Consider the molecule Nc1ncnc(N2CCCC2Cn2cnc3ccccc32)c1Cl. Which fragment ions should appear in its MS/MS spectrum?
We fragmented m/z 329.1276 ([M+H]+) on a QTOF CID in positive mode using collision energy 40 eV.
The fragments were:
<mz>157.028</mz><i>10</i> C5H6ClN4+ | <mz>169.028</mz><i>4</i> C6H6ClN4+ | <mz>183.044</mz><i>10</i> C7H8ClN4+ | <mz>184.064</mz><i>16</i> C8H11ClN3+ | <mz>211.075</mz><i>100</i> C9H12ClN4+
Ion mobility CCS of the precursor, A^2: 168.8
